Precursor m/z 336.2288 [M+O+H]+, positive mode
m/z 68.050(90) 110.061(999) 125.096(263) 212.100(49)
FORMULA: C18H29N3O2
SMILES: Cc1nc(CN2CCN(C(=O)C3C(C)(C)C3(C)C)CC2)oc1C
INSTRUMENT: Bruker timsTOF Pro 2
COLLISION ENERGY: 40 eV
CCS: 189.3
